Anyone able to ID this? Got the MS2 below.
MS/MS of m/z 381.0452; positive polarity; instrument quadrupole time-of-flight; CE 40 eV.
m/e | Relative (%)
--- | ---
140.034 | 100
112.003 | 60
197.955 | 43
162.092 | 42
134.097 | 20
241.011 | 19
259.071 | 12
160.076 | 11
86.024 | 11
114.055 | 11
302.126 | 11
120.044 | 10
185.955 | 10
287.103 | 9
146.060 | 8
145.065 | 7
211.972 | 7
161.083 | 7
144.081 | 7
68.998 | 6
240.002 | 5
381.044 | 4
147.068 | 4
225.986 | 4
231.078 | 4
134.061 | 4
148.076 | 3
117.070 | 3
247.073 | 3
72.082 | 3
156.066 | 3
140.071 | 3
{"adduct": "[M+H]+", "formula": "C16H17BrN2O4", "smiles": "CCOc1cc(C(=O)N2CC(C)(C)Oc3cc(Br)ccc32)on1", "name": "7-bromo-4-(3-ethoxy-1,2-oxazole-5-carbonyl)-2,2-dimethyl-3,4-dihydro-2H-1,4-benzoxazine"}
